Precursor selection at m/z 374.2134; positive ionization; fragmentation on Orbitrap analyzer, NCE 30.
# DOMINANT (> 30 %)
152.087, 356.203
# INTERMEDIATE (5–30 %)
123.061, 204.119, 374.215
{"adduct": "[M+H]+", "candidate_formulas": "C17H31F4NOS (-0.3 ppm), C22H28FNO3 (+2.1 ppm), C18H27N7S (+3.4 ppm); 24 CHNOPSFCl formulas within 5 ppm", "formula": "C22H28FNO3", "neutral_losses": "H2O (water) to 356.203", "rdbe": "9", "class": "Methoxybenzenes", "smiles": "COc1cccc(C(O)C2CCN(CCc3ccc(F)cc3)CC2)c1OC", "name": "Volinanserin"}
